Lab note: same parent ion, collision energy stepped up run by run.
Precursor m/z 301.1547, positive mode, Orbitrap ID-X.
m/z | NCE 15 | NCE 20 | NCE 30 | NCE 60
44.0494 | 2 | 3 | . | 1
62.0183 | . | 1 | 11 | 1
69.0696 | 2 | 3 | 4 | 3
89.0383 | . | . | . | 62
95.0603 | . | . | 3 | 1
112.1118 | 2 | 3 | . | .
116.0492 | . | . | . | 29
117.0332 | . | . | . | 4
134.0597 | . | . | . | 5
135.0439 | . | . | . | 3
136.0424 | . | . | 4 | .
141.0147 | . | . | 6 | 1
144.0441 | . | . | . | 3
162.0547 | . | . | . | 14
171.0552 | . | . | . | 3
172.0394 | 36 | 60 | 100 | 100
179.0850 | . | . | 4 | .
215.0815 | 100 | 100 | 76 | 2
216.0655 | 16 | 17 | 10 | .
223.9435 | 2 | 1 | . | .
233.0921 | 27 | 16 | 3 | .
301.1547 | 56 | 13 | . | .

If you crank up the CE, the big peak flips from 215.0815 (C12H11N2O2+) to 172.0394 (C10H6NO2+).
Which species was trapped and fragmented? [M+H]+
Assigned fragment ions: 233.0921 C12H13N2O3+; 216.0655 C12H10NO3+; 215.0815 C12H11N2O2+; 172.0394 C10H6NO2+; 162.0547 C9H8NO2+; 116.0492 C8H6N+; 89.0383 C7H5+
Elemental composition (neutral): C17H20N2O3
Suggested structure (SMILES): c1ncc(-c2ccc(C(=O)N3CCOCC3(C)CC)cc2)o1
